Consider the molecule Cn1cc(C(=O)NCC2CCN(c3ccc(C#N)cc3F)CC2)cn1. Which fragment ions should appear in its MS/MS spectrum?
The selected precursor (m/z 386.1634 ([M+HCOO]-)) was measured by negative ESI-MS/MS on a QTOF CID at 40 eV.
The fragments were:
MAJOR [> 30 %]: m/z 135.035 215.099
MODERATE [5–30 %]: m/z 148.045 340.157
MINOR [≤ 5 %]: m/z 148.028
